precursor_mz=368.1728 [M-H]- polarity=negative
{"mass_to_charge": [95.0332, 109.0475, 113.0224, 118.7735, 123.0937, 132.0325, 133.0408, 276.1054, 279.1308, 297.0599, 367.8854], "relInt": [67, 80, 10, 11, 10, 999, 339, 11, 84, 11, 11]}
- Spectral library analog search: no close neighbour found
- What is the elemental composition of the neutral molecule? C19H23N5O3
- In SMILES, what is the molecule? C1(CNc2nc3ccccc3o2)CC(=O)N(CCOC)C1c1cnn(C)c1
- Instrument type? Bruker timsTOF Pro 2
- Which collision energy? 60 eV
- Collision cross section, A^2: 200.1
